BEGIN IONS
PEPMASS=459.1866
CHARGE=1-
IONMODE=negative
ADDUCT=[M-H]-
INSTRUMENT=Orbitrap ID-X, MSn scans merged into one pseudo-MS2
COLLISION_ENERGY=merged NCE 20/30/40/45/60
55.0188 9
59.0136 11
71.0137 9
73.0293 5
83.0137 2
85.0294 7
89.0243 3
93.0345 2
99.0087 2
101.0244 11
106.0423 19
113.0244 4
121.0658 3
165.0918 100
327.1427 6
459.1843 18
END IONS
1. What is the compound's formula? C21H32O11
2. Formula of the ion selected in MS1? C21H31O11-
3. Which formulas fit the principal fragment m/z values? 165.0918 C10H13O2-; 106.0423 C7H6O-; 101.0244 C4H5O3-; 59.0136 C2H3O2-; 55.0188 C3H3O-
4. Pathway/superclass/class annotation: Shikimates and Phenylpropanoids > Phenylethanoids (C6-C2) > Phenylethanoids
5. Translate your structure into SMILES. CC(CCc1ccc(O)cc1)OC1OC(COC2OCC(O)(CO)C2O)C(O)C(O)C1O
